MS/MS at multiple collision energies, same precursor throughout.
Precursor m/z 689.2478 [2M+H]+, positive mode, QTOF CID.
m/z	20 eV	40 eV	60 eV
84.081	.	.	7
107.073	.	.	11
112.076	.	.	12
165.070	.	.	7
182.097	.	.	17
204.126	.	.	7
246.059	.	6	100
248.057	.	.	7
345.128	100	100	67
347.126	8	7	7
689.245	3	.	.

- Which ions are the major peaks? 246.059 C13H12NO2S+, 112.076 C6H10NO+, 107.073 C7H9N+
- Which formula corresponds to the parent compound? C18H20N2O3S
- Structural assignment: O=C1CCCCN1Cc1cccc(NS(=O)(=O)c2ccccc2)c1
